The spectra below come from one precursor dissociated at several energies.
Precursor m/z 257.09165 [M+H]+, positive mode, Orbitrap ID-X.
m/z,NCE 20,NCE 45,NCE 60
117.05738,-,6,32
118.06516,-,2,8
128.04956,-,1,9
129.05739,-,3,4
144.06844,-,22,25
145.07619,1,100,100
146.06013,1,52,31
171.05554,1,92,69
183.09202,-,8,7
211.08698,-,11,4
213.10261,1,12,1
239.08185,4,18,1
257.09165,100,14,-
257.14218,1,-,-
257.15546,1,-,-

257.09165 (C14H13N2O3+) rules the low-energy spectrum, and 145.07619 (C9H9N2+) rules the high-energy one.
1. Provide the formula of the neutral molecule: C14H12N2O3
2. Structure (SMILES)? OC(=O)C1CC1C(=O)Nc1ccc2ncccc2c1
